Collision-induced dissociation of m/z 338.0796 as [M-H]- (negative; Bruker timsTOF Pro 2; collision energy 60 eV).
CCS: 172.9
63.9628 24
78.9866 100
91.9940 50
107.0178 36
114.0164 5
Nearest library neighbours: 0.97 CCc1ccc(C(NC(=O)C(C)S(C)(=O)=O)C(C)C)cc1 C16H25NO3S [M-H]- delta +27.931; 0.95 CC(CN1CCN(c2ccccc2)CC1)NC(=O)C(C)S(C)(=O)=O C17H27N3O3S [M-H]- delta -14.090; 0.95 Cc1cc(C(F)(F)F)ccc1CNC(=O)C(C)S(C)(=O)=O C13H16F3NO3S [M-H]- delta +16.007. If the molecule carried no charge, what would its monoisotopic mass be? 339.0864. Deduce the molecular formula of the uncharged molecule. C12H16F3N3O3S. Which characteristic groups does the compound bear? amide, sulfone, pyridine, trifluoromethyl. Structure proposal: CC(C(=O)NCCNc1ccc(C(F)(F)F)cn1)S(C)(=O)=O.
